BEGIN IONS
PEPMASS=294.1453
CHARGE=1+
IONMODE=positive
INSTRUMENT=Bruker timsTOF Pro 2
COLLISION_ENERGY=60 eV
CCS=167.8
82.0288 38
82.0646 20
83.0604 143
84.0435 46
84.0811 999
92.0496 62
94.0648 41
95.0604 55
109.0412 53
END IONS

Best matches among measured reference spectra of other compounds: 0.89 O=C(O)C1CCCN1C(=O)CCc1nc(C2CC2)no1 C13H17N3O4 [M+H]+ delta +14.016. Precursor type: [M+H]+. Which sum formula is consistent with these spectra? C14H19N3O4. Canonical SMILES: c1(CCC(=O)N2CCCCC2C(=O)O)nc(C2CC2)no1.
